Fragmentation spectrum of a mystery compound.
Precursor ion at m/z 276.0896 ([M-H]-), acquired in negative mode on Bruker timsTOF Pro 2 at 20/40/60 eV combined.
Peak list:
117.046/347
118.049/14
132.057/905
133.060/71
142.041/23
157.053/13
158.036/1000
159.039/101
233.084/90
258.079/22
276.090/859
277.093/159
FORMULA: C15H11N5O
SMILES: c1ccc2nc(NC(=O)c3n[nH]c4ccccc34)[nH]c2c1
